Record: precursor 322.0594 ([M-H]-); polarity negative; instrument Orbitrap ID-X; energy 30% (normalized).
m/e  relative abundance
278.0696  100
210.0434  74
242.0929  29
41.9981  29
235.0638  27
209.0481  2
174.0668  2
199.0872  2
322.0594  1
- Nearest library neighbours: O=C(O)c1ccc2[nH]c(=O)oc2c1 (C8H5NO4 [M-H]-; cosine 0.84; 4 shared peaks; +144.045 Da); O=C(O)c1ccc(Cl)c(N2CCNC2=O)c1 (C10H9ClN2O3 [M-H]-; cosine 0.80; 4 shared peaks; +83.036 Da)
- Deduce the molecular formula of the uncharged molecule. C14H14ClN3O4
- Major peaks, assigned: 278.0696 C13H13ClN3O2-, 242.0929 C13H12N3O2-, 235.0638 C12H12ClN2O-, 210.0434 C9H9ClN3O-, 41.9981 CNO-
- Characteristic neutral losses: CO2 (carbon dioxide) to 278.0696
- Putative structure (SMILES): O=C1NCCN1c1cc(NC(=O)C2(C(=O)O)CC2)ccc1Cl
